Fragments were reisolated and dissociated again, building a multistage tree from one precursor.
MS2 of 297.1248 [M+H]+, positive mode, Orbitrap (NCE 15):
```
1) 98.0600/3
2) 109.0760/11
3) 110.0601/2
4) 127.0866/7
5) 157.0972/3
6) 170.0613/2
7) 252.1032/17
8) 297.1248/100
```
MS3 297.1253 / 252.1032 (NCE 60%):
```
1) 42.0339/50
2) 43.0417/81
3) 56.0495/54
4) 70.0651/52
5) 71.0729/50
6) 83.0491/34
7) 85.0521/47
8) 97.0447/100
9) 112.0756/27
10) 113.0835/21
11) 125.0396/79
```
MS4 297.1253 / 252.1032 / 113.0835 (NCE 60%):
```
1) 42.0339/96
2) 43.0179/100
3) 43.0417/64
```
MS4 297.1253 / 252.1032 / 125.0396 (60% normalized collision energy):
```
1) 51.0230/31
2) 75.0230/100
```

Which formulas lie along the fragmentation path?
C14H18FN2O4+, minus CH3NO gives C13H15FNO3+, minus C7H4FO2 gives C6H11NO+
C14H18FN2O4+, minus CH3NO gives C13H15FNO3+, minus C6H9NO2 gives C7H6FO+
1. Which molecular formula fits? C14H17FN2O4
2. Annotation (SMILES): NC(=O)C1(O)CCN(C(=O)COc2ccccc2F)CC1
